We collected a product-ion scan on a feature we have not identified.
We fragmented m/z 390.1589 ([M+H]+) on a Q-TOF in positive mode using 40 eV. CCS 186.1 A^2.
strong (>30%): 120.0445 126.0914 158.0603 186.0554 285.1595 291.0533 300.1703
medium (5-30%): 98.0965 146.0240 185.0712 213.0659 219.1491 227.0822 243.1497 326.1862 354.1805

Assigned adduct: [M+H]+. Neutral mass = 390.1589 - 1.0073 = 389.1516 Da.
Neutral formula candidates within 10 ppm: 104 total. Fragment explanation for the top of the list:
C13H24ClN9OS +0.8 ppm, 95%
C18H23N5O3S -1.4 ppm, 92%
C20H24ClN3O3 +2.6 ppm, 100%
C19H24N3O4P +3.0 ppm, 97%
Peak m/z 354.1805 is consistent with C20H24N3O3+, a subformula of C20H24ClN3O3 but not of C19H24N3O4P.
Scoring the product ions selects C20H24ClN3O3 (mass error +2.6 ppm, RDBE 10).
Product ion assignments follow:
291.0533 C14H12ClN2O3+, loss of C6H13N
186.0554 C11H8NO2+, loss of C9H17ClN2O
158.0603 C10H8NO+, loss of C10H17ClN2O2
126.0914 C7H12NO+, loss of C13H13ClN2O2
120.0445 C7H6NO+, loss of C13H19ClN2O2
Putative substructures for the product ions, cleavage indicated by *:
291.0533 *C(=O)c1ccc(NC(=O)CCc2c(C)noc2Cl)cc1
126.0914 *C(=O)N1CCCCCC1
It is N-[4-(azepane-1-carbonyl)phenyl]-3-(5-chloro-3-methyl-1,2-oxazol-4-yl)propanamide, C20H24ClN3O3; SMILES string C(CC(=O)Nc1ccc(C(=O)N2CCCCCC2)cc1)c1c(C)noc1Cl.
